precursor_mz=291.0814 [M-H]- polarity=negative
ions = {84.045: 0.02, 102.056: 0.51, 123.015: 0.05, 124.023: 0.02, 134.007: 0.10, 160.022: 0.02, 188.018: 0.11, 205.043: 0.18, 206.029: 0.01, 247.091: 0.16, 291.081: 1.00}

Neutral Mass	292.0882
Formula	C14H16N2O3S
Smiles	O=C(O)CCCNC(=O)CCc1nc2ccccc2s1
Instrument	Bruker timsTOF Pro 2
Collision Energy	20 eV
Ccs	180.3
